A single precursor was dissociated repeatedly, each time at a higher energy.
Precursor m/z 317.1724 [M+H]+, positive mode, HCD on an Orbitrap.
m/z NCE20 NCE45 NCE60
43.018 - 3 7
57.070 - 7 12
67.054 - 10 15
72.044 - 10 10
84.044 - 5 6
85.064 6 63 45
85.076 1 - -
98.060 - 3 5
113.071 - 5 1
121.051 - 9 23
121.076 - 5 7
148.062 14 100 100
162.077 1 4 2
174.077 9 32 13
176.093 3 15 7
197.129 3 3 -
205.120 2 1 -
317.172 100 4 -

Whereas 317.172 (C15H21N6O2+) is the most intense fragment under gentle conditions, 148.062 (C6H6N5+) prevails under harsh ones.
Molecular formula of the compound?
C15H20N6O2
Best-matching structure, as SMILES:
CN(C(=O)C1CCCCO1)C1CN(c2ccc3nncn3n2)C1
